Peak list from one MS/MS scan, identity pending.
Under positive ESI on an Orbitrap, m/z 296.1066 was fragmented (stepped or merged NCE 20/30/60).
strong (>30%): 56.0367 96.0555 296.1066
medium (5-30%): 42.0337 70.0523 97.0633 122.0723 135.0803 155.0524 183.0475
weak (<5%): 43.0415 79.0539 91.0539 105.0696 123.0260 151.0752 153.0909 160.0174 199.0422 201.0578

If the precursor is [M+H]+, then M = 296.1066 - 1.0073 = 295.0993 Da.
Got 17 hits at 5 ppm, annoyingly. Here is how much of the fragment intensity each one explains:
C11H11F2N7O 0.0 ppm, 93%
C13H17N3O3S +0.9 ppm, 100%
C10H18FN3O4S -3.0 ppm, 100%
C8H18ClN7OS +3.8 ppm, 97%
Rather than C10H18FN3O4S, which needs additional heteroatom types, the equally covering C13H17N3O3S is selected (+0.9 ppm, RDBE 7).
How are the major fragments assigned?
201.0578 C9H13O3S+, loss of C4H5N3
199.0422 C9H11O3S+, loss of C4H7N3
183.0475 C9H11O2S+, loss of C4H7N3O
155.0524 C8H11OS+, loss of C5H7N3O2
135.0803 C9H11O+, loss of C4H7N3O2S
123.0260 C7H7S+, loss of C6H11N3O3
97.0633 C4H7N3+, loss of C9H11O3S
96.0555 C4H6N3+, loss of C9H12O3S
Everything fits COc1cc(C)c(S(=O)(=O)Nc2cn[nH]c2C)cc1C, a C13H17N3O3S molecule.
